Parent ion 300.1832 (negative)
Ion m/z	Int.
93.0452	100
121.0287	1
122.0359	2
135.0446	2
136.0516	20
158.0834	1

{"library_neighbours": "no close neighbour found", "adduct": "[M-H]-", "formula": "C16H23N5O", "smiles": "CCc1c(NC(=O)c2ccnnc2C)cnn1CCC(C)C", "instrument": "Bruker timsTOF Pro 2", "collision_energy": "60 eV", "ccs": "190.6"}
